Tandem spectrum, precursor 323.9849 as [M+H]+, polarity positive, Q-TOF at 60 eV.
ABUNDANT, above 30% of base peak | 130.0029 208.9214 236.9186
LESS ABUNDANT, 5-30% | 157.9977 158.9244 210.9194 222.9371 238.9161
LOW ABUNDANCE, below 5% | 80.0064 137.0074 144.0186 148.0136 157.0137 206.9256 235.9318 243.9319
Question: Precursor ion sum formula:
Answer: C11H10BrF3NO2+
Question: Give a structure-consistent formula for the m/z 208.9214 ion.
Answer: C6HBrF3+
Question: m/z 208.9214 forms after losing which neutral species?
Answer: C5H9NO2
Question: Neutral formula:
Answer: C11H9BrF3NO2
Question: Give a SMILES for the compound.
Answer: O=C(NC1CCOC1)c1c(F)cc(Br)c(F)c1F
Question: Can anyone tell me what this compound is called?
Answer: 4-bromo-2,3,6-trifluoro-N-(oxolan-3-yl)benzamide
